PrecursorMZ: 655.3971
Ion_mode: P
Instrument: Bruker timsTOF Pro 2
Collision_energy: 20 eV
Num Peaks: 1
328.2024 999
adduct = [2M+H]+
neutral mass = 327.1947
formula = C19H25N3O2
